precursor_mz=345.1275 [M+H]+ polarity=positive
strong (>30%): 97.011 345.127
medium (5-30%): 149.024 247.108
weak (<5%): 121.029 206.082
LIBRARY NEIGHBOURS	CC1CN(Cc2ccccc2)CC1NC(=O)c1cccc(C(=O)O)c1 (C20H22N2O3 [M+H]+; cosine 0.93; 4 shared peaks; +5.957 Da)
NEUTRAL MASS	344.1195
FORMULA	C18H20N2O3S
SMILES	O=C(c1ccc2c(c1)OCO2)N1CCCN(Cc2cccs2)CC1
NAME	1-(1,3-dioxaindane-5-carbonyl)-4-[(thiophen-2-yl)methyl]-1,4-diazepane
INSTRUMENT	Bruker timsTOF Pro 2
COLLISION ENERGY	20/40/60 eV combined
CCS	179.1
